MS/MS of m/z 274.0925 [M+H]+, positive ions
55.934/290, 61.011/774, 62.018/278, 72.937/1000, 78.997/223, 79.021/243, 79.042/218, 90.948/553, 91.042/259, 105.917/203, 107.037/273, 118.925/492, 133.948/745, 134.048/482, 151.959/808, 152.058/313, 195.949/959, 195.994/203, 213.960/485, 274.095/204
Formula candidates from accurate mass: C7H12ClN9O (-0.4 ppm), C9H15ClF3N3O (-1.3 ppm), C12H19NO2S2 (-1.8 ppm), C12H14ClF2N3 (+2.9 ppm), C12H11N5O3 (-3.5 ppm); 13 CHNOPSFCl formulas within 5 ppm. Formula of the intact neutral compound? C12H11N5O3. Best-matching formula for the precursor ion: C12H12N5O3+. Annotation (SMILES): N1C(=O)CCC(n2nnc3cccc(N)c3c2=O)C1=O. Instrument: Orbitrap ID-X, MSn scans merged into one pseudo-MS2. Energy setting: stepped or merged NCE 20/30/40/60.
